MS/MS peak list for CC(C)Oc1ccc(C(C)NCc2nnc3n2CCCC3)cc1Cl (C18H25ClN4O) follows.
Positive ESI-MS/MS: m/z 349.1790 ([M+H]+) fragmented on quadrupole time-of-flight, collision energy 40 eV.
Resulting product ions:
91.055:4 120.057:3 124.087:100 136.087:17 153.114:18 155.026:53
CCS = 177.8
